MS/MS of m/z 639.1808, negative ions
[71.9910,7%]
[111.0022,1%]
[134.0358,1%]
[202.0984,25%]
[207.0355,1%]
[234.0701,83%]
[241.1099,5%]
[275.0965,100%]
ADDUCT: [2M-H]-
NEUTRAL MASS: 320.0943
FORMULA: C14H16N4O3S
PRECURSOR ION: C28H31N8O6S2-
RDBE: 9
GROUPS: carboxylic acid; amide; pyrazole; thiazole
SMILES: O=C(O)c1csc(CNC(=O)c2ccnn2C2CCCC2)n1
INSTRUMENT: Bruker timsTOF Pro 2
COLLISION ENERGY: 60 eV
CCS: 245.6
